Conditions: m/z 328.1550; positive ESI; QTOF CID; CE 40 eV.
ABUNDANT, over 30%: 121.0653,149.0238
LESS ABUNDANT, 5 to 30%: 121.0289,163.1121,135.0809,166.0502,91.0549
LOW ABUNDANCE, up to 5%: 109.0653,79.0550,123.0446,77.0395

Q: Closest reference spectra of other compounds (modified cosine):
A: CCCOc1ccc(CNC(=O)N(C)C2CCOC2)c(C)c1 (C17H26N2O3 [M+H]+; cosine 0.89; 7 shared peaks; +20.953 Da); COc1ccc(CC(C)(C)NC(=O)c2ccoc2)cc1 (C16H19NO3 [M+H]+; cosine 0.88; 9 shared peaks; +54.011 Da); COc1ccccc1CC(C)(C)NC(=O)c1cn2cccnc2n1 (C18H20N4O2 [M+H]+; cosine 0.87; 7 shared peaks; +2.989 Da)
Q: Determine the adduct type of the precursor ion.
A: [M+H]+
Q: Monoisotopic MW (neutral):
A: 327.1471
Q: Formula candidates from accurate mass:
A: C14H24F3NO2S (-0.8 ppm), C19H21NO4 (+2.0 ppm), C9H19F2N7O4 (+3.3 ppm), C13H23F2NO6 (-5.0 ppm), C20H22FNS (+6.2 ppm); 38 CHNOPSFCl formulas within 10 ppm
Q: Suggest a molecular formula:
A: C19H21NO4
Q: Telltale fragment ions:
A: 77.0395 = phenyl
Q: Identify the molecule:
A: 4-{[2-(4-methoxyphenyl)-2-methylpropyl]carbamoyl}benzoic acid
Q: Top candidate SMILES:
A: COc1ccc(C(C)(C)CNC(=O)c2ccc(C(=O)O)cc2)cc1
